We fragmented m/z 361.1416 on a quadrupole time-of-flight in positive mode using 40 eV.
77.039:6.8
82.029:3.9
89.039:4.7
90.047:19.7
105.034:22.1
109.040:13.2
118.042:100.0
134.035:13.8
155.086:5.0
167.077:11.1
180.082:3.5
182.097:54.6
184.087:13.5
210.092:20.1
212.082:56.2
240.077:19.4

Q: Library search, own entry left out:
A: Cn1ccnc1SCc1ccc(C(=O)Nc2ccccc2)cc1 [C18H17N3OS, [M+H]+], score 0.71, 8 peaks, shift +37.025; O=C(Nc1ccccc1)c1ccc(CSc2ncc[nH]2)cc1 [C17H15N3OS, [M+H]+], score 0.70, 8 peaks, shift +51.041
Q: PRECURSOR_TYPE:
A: [M+H]+
Q: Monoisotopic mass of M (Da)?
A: 360.1335
Q: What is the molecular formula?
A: C19H16N6O2
Q: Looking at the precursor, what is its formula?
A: C19H17N6O2+
Q: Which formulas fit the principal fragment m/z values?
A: 210.092 C14H12NO+; 182.097 C13H12N+; 105.034 C7H5O+; 90.047 C7H6+; 77.039 C6H5+
Q: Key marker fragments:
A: 105.034 = benzoyl; 77.039 = phenyl
Q: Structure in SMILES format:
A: Cn1ncc2c(=O)n(Cc3ccc(C(=O)Nc4ccccc4)cc3)nnc21
